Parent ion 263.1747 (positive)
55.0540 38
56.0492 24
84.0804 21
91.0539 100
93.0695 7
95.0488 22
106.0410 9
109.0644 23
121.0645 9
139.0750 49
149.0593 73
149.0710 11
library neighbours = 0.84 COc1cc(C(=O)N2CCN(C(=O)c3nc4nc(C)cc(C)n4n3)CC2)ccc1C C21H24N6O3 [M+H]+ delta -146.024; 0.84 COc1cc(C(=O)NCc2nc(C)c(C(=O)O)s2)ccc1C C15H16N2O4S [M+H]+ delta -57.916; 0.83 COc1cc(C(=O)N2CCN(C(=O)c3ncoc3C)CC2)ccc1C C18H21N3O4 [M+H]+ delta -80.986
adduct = [M+H]+
formula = C15H22N2O2
precursor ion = C15H23N2O2+
fragments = 149.0593 C9H9O2+; 91.0539 C7H7+; 55.0540 C4H7+
smiles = COc1cc(C(=O)N(C)C2CCNCC2)ccc1C
instrument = Orbitrap ID-X
collision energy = NCE 60%
